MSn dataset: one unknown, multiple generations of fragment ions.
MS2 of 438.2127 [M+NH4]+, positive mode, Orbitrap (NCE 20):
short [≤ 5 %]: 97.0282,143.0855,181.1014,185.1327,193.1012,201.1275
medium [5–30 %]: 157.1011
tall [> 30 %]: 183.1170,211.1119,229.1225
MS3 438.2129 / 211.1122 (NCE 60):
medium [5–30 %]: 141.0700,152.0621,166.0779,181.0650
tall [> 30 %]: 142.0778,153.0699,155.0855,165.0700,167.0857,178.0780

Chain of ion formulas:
C22H32NO8+, minus C7H17NO7 gives C15H15O+
- MolecularFormula: C22H28O8
- Assign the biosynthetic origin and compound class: Terpenoids; Sesquiterpenoids; Germacrane sesquiterpenoids
- What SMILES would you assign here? C1C=C(C)CC(OC(=O)C(=CCO)CO)C2C(=C)C(=O)OC2C=C(C)C1OC(C)=O
